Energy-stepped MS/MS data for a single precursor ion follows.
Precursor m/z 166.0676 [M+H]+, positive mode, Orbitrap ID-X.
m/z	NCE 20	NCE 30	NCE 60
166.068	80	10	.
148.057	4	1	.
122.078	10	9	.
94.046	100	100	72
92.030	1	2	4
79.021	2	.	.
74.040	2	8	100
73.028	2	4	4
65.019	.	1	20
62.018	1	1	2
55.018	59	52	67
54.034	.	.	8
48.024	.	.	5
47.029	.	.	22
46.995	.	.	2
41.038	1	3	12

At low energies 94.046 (C3H6F2N+) dominates the spectrum; 74.040 (C3H5FN+) does so at high energies.
- Label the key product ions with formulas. 94.046 C3H6F2N+, 74.040 C3H5FN+, 65.019 C2H3F2+, 55.018 C3H3O+, 47.029 C2H4F+, 41.038 C3H5+
- Formula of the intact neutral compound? C6H9F2NO2
- Substance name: 1-(2,2-difluoroethyl)azetidine-3-carboxylic acid
- What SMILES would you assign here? C(F)(F)CN1CC(C(=O)O)C1
